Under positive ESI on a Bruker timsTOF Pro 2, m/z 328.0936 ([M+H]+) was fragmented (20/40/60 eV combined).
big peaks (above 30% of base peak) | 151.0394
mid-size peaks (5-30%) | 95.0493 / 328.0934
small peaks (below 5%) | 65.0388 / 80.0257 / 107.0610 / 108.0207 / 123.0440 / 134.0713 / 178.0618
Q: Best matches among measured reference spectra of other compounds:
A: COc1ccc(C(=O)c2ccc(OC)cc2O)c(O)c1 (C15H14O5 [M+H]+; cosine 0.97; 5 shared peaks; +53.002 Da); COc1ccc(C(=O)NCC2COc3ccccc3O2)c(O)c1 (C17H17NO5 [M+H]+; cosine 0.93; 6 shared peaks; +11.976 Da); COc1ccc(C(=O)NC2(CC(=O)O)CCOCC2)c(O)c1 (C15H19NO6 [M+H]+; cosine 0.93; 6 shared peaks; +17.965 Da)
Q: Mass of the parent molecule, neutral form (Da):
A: 327.0855
Q: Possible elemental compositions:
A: C9H18F4NO5P (+1.4 ppm), C19H12F3NO (-2.4 ppm), C16H13N3O5 (+2.5 ppm), C8H14F5N3O5 (+2.9 ppm); 68 CHNOPSFCl formulas within 10 ppm
Q: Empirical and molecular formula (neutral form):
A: C16H13N3O5
Q: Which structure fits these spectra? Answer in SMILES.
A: n1oc(=O)[nH]c1-c1cccc(NC(=O)c2ccc(OC)cc2O)c1
